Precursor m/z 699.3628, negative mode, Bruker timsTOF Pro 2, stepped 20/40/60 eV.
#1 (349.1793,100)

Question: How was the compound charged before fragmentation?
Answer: [2M-H]-
Question: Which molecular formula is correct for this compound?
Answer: C19H22N6O
